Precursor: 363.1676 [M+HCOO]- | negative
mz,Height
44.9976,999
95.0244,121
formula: C16H22N4O3
smiles: CN1CC(C(=O)NC2CCC(Oc3ncccn3)CC2)CC1=O
instrument: Orbitrap ID-X
collision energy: NCE 20
